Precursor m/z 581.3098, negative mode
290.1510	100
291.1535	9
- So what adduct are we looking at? [2M-H]-
- Calc. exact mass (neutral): 291.1583
- Molecular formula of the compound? C15H21N3O3
- Precursor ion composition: C30H41N6O6-
- Assigned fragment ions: 290.1510 C15H20N3O3-
- Which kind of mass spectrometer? Bruker timsTOF Pro 2
- CE: 20 eV
- Collision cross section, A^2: 238.3
